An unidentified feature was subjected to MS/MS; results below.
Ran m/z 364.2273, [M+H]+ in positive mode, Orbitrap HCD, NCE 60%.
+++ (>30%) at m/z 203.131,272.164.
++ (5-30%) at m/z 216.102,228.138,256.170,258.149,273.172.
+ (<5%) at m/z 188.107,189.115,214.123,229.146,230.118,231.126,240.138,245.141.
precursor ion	C24H30NO2+
neutral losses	C7H8 (toluene) to 272.164
formula	C24H29NO2
groups	ketone; benzene ring
smiles	CC1(C)CC(=O)C2=C(C1)NC1=C(C(=O)CC(C)(C)C1)C2Cc1ccccc1
